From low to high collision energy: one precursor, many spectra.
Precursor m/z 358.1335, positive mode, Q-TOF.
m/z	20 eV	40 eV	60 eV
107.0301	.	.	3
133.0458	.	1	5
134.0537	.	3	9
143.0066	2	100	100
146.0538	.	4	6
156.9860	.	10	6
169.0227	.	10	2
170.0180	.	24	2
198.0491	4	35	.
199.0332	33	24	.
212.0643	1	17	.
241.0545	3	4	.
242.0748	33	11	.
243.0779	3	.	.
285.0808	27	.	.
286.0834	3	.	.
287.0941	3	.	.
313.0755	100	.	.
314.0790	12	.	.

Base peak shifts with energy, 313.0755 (C14H15ClFN2O3+) first, then 143.0066 (C7H5ClF+) at the top of the ramp.
adduct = [M+H]+
formula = C16H21ClFN3O3
smiles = CCNC(=O)NC(=O)C(C)NC1CCOC1c1ccc(Cl)c(F)c1
